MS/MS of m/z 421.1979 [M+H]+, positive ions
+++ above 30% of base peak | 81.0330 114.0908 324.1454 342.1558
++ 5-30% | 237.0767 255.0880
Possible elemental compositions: C22H24N6O3 (-0.9 ppm), C16H25N10O2P (+1.6 ppm), C13H30ClFN6O6 (+1.6 ppm); 77 CHNOPSFCl formulas within 5 ppm
What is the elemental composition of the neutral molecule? C22H24N6O3
Elemental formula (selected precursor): C22H25N6O3+
Peak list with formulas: 324.1454 C17H18N5O2+, 237.0767 C13H9N4O+, 114.0908 C6H12NO+, 81.0330 C5H5O+
Calc. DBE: 14
Which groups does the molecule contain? amide; tertiary amine; benzene ring; morpholine; furan
Resolved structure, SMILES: Nc1c(C(=O)NCc2ccco2)c2nc3ccccc3nc2n1CCN1CCOCC1
Instrument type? Orbitrap ID-X
Which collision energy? NCE 30%
